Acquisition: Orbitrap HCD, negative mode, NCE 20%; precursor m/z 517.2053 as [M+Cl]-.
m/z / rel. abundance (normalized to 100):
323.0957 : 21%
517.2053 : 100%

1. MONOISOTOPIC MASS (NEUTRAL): 482.2363
2. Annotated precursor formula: C21H38ClO12-
3. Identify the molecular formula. C21H38O12
4. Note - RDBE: 3
5. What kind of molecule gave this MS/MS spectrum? Saccharolipids
6. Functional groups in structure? ester, alcohol, glycoside
7. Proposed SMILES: CC(C)CCCCCC(=O)OCC1OC(OC2OC(CO)C(O)C(O)C2O)C(O)C(O)C1O
